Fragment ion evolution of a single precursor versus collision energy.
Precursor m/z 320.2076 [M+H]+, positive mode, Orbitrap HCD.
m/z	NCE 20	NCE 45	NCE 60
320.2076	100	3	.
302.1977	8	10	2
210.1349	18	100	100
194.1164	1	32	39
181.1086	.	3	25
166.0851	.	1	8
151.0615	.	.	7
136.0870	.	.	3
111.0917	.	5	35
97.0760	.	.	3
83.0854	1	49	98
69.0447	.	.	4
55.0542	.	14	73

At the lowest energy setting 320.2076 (C16H26N5O2+) is the base peak; at the highest, 210.1349 (C9H16N5O+) is.
Peak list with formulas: 302.1977 C16H24N5O+; 210.1349 C9H16N5O+; 181.1086 C8H13N4O+; 83.0854 C6H11+; 55.0542 C4H7+. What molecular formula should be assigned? C16H25N5O2. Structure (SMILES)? COc1nc(CNC(=O)C2CCCCC2)nc(N2CCCC2)n1.
